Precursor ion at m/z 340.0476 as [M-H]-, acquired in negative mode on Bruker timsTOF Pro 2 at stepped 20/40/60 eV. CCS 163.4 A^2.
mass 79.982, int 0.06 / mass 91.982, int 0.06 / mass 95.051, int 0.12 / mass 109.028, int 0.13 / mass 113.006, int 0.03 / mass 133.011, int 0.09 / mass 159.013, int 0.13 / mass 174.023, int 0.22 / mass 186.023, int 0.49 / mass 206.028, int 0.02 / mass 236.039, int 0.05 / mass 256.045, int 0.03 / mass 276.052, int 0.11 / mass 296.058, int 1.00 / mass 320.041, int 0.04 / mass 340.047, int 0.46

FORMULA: C12H14F3NO5S
FRAGMENTS: 296.058 C11H13F3NO3S-, 186.023 C7H8NO3S-, 174.023 C6H8NO3S-, 133.011 C5H3F2O2-, 109.028 C4H4F3-
RDBE: 5
SMILES: C1(C(F)(F)F)CN(S(=O)(=O)c2cc(C)oc2C)CC1C(=O)O
